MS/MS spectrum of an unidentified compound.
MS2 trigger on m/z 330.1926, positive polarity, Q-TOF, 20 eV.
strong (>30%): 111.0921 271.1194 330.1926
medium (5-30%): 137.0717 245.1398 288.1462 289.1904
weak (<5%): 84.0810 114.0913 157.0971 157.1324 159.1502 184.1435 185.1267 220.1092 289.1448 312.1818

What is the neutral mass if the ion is [M+H]+? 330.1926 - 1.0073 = 329.1853 Da.
26 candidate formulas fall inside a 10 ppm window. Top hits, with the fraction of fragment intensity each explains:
C17H23N5O2 +0.5 ppm, 88%
C12H24ClN9 +3.1 ppm, 82%
C15H28N3O3P -4.6 ppm, 50%
Second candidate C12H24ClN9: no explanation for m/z 312.1818. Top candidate C17H23N5O2: C17H22N5O+.
The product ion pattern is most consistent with C17H23N5O2 (mass error +0.5 ppm, RDBE 9).
So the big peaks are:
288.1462 C14H18N5O2+, loss of propene (C3H6)
271.1194 C14H15N4O2+, loss of C3H9N
245.1398 C13H17N4O+, loss of C4H7NO
137.0717 C7H9N2O+, loss of C10H15N3O
111.0921 C6H11N2+, loss of C11H13N3O2
Identity: 1,3,5-trimethyl-N-(3-{[(propan-2-yl)carbamoyl]amino}phenyl)-1H-pyrazole-4-carboxamide, C17H23N5O2, structure Cc1nn(C)c(C)c1C(=O)Nc1cccc(NC(=O)NC(C)C)c1.
